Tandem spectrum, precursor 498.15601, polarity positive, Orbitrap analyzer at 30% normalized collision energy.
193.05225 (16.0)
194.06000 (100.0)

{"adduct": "[M+H]+", "candidate_formulas": "C30H19N5O3 (-0.1 ppm), C21H28ClN5O5S (-2.5 ppm), C12H30ClFN9O5PS (-2.7 ppm), C19H21F2N7O7 (+3.4 ppm); 177 CHNOPSFCl formulas within 5 ppm", "formula": "C21H28ClN5O5S", "fragments": "193.05225 C10H10ClN2+", "name": "ETHYL 2-[(3-{[4-(2-CHLOROPHENYL)PIPERAZIN-1-YL]SULFONYL}-1-PROPYL-1H-PYRAZOL-4-YL)FORMAMIDO]ACETATE", "smiles": "CCCn1cc(C(=O)NCC(=O)OCC)c(S(=O)(=O)N2CCN(c3ccccc3Cl)CC2)n1"}
